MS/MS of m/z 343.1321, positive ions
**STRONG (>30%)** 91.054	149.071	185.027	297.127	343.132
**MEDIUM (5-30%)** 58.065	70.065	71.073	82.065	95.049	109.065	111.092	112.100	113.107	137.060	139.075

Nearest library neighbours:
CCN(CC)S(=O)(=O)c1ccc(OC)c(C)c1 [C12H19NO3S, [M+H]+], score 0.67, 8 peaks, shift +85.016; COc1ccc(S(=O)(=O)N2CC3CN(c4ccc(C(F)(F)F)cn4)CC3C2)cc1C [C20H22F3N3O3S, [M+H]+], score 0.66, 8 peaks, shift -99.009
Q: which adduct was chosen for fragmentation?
[M+H]+
Neutral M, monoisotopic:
342.1249
Formula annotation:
C15H22N2O5S
Write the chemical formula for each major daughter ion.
297.127 C14H21N2O3S+; 185.027 C8H9O3S+; 91.054 C7H7+
Tentative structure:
C(C(=O)O)N1CCCN(S(=O)(=O)c2ccc(OC)c(C)c2)CC1
Which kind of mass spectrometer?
Orbitrap ID-X
CE:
NCE 20/30/45/60 merged
